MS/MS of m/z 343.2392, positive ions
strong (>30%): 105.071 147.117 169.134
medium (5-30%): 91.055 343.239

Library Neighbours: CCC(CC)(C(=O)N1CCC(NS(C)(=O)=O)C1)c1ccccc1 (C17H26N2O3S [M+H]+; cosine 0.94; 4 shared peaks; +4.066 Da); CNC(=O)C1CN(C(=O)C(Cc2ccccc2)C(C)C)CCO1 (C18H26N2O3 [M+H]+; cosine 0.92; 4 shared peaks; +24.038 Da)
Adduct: [M+H]+
Formula: C21H30N2O2
Fragments: 169.134 C9H17N2O+; 147.117 C11H15+
Smiles: C(C)C(CC)(C(=O)N1CCCN(C(=O)C2CC2)CC1)c1ccccc1
Instrument: Bruker timsTOF Pro 2
Collision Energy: 20 eV
Ccs: 176.2
